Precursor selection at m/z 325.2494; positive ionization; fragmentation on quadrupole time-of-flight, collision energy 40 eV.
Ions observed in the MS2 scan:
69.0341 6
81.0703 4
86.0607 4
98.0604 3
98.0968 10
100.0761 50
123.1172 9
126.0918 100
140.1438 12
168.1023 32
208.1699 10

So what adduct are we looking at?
[M+H]+
What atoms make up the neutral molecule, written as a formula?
C18H32N2O3
Note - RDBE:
4
Proper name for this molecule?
N-[(1-hydroxy-3,3-dimethylcyclohexyl)methyl]-3-(2-oxopiperidin-1-yl)butanamide
Annotation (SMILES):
CC(CC(=O)NCC1(O)CCCC(C)(C)C1)N1CCCCC1=O
